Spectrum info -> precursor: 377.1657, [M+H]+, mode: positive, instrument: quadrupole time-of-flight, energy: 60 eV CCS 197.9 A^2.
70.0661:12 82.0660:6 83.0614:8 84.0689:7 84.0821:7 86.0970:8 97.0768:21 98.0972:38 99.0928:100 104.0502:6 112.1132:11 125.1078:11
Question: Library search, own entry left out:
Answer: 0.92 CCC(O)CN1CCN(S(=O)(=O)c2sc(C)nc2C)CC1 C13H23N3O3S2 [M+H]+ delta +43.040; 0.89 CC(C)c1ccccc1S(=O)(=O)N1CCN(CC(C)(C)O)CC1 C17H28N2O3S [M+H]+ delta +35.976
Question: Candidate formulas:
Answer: C16H31Cl2FO4 (+0.2 ppm), C18H24N4O3S (+4.0 ppm), C15H28N4O3S2 (-4.9 ppm); 95 CHNOPSFCl formulas within 10 ppm
Question: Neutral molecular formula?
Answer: C18H24N4O3S
Question: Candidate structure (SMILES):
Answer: CCC(O)CN1CCN(S(=O)(=O)c2cnc(-c3ccccc3)nc2)CC1
